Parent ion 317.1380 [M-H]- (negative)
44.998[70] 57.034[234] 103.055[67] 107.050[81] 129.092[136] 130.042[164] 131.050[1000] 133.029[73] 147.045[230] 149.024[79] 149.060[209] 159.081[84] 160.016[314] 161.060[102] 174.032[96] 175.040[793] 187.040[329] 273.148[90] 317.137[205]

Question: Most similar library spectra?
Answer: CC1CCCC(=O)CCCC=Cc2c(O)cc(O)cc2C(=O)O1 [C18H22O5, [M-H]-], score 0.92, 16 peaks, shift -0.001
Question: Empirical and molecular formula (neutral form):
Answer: C18H22O5
Question: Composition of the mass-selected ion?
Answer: C18H21O5-
Question: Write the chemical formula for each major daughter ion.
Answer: 273.148 C17H21O3-
Question: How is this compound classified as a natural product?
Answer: Polyketides / Macrolides / Zearalenones
Question: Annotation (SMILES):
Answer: C1CCC(=O)CCCC=Cc2cc(O)cc(O)c2C(=O)OC1C
Question: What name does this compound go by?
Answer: (S,E)-Zearalenone
Question: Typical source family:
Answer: Nectriaceae
Question: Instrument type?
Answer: Orbitrap ID-X
Question: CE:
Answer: NCE 45
